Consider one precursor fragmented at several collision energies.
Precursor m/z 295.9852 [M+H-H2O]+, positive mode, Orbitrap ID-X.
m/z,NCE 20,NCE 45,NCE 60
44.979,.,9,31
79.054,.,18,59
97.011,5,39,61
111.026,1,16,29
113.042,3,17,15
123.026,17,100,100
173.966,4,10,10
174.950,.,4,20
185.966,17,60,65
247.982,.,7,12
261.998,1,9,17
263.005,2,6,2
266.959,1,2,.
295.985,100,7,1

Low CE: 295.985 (C11H11BrN3S+) most intense. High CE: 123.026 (C7H7S+) most intense.
FRAGMENTS: 185.966 C5H5BrN3+; 173.966 C4H5BrN3+; 123.026 C7H7S+; 113.042 C6H9S+; 111.026 C6H7S+; 97.011 C5H5S+
FORMULA: C11H12BrN3OS
SMILES: Cc1ccsc1C(O)CNc1ncc(Br)cn1
